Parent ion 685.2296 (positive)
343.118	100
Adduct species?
[2M+H]+
What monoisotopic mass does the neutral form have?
342.1104
Formula:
C15H14F4N4O
Product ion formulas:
343.118 C15H15F4N4O+
Instrument:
Bruker timsTOF Pro 2
CE:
20 eV
CCS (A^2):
234.1
